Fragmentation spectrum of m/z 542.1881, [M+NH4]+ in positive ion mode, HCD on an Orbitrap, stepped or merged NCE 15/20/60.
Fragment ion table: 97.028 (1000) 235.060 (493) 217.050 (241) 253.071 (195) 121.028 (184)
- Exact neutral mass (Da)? 524.1530
- Which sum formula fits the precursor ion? C24H32NO13+
- Major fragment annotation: 253.071 C12H13O6+; 235.060 C12H11O5+; 217.050 C12H9O4+; 121.028 C7H5O2+; 97.028 C5H5O2+
- Assign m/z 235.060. C12H11O5+
- Neutral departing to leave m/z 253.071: C12H19NO7
- what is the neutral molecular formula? C24H28O13
- What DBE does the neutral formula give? 11
- Class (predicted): Carbohydrates and carbohydrate conjugates
- How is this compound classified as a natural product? Terpenoids; Meroterpenoids
- What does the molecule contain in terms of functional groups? ester; phenol; alcohol; glycoside; benzene ring
- Output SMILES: O=C(OCC1(O)COC(OC2C(Oc3ccc(O)cc3)OC(CO)C(O)C2O)C1O)c1ccc(O)cc1
- Where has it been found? Myrsine seguinii
